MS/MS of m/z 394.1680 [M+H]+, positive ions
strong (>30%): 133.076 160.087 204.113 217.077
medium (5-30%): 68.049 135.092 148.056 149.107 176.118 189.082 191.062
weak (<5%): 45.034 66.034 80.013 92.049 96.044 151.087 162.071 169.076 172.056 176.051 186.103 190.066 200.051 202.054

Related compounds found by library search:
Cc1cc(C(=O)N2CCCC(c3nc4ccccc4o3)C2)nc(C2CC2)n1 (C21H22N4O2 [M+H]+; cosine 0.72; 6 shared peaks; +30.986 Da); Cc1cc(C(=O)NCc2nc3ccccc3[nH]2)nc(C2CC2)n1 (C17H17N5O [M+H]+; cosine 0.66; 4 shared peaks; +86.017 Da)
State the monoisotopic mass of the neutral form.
393.1601
Formulas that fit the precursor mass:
C21H20FN5O2 (+1.6 ppm), C20H25ClFN3O2 (-3.1 ppm), C16H21ClFN9 (+3.8 ppm), C11H26F3N7OS2 (+3.8 ppm), C13H25ClFN9S (-4.8 ppm); 53 CHNOPSFCl formulas within 5 ppm
What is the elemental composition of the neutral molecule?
C21H20FN5O2
Annotate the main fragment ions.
217.077 C12H10FN2O+; 204.113 C11H14N3O+; 191.062 C10H8FN2O+; 189.082 C11H10FN2+; 176.118 C10H14N3+; 160.087 C9H10N3+; 135.092 C8H11N2+; 133.076 C8H9N2+
Identify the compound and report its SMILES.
Cc1cc(C(=O)NCCn2nc(-c3ccc(F)cc3)ccc2=O)nc(C2CC2)n1
MS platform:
Orbitrap ID-X
Collision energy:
NCE 60
